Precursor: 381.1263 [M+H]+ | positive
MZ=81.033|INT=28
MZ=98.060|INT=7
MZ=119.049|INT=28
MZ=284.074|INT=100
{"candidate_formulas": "C16H21ClN6OS (+1.1 ppm), C21H20N2O3S (-1.2 ppm), C16H23F3N2OS2 (-3.6 ppm), C14H22F5O4P (+3.8 ppm); 67 CHNOPSFCl formulas within 5 ppm", "formula": "C21H20N2O3S", "fragments": "284.074 C16H14NO2S+; 119.049 C8H7O+; 98.060 C5H8NO+; 81.033 C5H5O+", "groups": "amide; benzene ring; furan; thiophene", "smiles": "Cc1ccccc1C(=O)Nc1sc2c(c1C(=O)NCc1ccco1)CCC2", "name": "N-(2-furylmethyl)-2-[(2-methylbenzoyl)amino]-5,6-dihydro-4H-cyclopenta[b]thiophene-3-carboxamide", "instrument": "Orbitrap ID-X", "collision_energy": "NCE 20"}
